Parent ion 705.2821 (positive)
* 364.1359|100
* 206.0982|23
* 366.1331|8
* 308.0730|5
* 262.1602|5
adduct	[2M+Na]+
neutral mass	341.1461
formula	C17H24FNO3S
smiles	C(=O)(C1CC1c1ccccc1F)N(CCS(C)(=O)=O)C(C)(C)C
instrument	Bruker timsTOF Pro 2
collision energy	20/40/60 eV combined
ccs	259.0
